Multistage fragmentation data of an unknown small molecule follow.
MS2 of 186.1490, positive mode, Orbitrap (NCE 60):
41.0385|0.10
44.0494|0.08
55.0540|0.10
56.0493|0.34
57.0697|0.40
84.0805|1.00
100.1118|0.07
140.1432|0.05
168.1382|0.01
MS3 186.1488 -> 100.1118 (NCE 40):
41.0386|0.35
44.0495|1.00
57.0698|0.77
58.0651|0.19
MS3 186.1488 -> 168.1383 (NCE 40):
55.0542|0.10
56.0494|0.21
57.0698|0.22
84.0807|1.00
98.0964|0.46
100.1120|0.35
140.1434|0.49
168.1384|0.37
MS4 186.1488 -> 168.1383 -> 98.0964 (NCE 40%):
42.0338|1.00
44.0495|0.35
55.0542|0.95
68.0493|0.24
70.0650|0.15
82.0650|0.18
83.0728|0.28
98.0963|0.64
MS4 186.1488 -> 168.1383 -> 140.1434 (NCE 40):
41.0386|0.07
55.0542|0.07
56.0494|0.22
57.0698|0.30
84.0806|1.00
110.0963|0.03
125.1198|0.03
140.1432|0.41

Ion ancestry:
C10H20NO2+ -(C4H6O2)-> C6H14N+
C10H20NO2+ -(H2O)-> C10H18NO+ -(C4H6O)-> C6H12N+
C10H20NO2+ -(H2O)-> C10H18NO+ -(CO)-> C9H18N+
adduct	[M+H]+
formula	C10H19NO2
smiles	CC(C)CN1CCCC(C(=O)O)C1
name	1-isobutylpiperidine-3-carboxylic acid
